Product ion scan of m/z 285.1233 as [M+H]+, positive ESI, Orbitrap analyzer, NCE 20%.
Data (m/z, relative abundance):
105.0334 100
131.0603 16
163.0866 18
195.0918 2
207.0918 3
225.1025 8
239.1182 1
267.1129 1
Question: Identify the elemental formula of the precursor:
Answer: C16H17N2O3+
Question: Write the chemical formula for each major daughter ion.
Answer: 225.1025 C14H13N2O+, 207.0918 C14H11N2+, 163.0866 C9H11N2O+, 131.0603 C8H7N2+, 105.0334 C7H5O+
Question: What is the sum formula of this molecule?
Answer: C16H16N2O3
Question: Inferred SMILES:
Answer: COCC(=O)Nc1ccccc1NC(=O)c1ccccc1
